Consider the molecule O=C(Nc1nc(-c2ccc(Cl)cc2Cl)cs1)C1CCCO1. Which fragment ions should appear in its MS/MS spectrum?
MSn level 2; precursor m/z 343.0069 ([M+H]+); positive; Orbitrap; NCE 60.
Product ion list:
Product m/z	I	assignment
41.0386	5	C3H5+
43.0542	6	C3H7+
71.0490	82	C4H7O+
167.9795	22
182.9906	4
202.9484	7
210.0015	27
217.9595	5
244.9703	100	C9H7Cl2N2S+
270.9496	3	C10H5Cl2N2OS+
